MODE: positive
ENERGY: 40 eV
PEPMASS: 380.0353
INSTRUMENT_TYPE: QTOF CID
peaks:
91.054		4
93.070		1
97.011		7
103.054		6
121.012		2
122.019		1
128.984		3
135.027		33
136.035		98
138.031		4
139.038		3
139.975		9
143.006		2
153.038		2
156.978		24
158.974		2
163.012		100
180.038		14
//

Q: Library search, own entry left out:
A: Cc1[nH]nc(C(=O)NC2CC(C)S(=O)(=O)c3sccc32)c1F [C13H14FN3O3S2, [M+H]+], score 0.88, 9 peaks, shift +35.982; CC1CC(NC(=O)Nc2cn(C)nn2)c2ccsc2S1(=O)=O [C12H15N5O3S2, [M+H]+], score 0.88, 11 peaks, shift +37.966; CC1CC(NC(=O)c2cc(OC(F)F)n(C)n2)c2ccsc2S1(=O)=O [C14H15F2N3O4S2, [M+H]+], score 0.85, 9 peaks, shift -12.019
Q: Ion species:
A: [M+H]+
Q: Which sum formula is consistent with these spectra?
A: C13H12F3N3O3S2
Q: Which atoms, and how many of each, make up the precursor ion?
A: C13H13F3N3O3S2+
Q: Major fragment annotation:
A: 180.038 C5H5F3N3O+, 163.012 C5H2F3N2O+, 156.978 C6H5OS2+, 135.027 C8H7S+
Q: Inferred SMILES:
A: CC1CC(NC(=O)c2cc(C(F)(F)F)n[nH]2)c2ccsc2S1(=O)=O
